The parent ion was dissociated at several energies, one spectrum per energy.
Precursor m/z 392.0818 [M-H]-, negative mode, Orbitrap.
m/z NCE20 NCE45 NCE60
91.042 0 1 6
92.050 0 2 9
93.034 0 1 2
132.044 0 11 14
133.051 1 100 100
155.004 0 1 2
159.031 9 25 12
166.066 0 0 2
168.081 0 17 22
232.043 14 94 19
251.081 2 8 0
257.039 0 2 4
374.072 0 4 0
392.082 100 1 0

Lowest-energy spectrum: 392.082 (C19H14N5O3S-) on top. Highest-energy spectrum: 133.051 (C6H5N4-) on top.
fragments: 232.043 C12H10NO2S-; 159.031 C7H3N4O-; 133.051 C6H5N4-; 132.044 C6H4N4-
formula: C19H15N5O3S
smiles: O=C(Nc1nc2ccncc2[nH]1)c1ccc(NS(=O)(=O)c2ccccc2)cc1
